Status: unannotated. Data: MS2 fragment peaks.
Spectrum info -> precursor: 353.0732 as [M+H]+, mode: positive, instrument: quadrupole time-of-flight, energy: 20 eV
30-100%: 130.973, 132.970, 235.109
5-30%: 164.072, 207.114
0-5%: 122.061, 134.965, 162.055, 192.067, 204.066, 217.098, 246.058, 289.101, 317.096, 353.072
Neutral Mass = 352.0648
Precursor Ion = C16H18ClN2O3S+
Fragments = 235.109 C12H15N2O3+; 207.114 C11H15N2O2+; 164.072 C9H10NO2+; 130.973 C5H4ClS+
Formula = C16H17ClN2O3S
Rdbe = 9
Groups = amide, benzene ring, thiophene, aryl chloride
Smiles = CC(=O)Nc1ccc(OCC(=O)N(C)Cc2ccc(Cl)s2)cc1
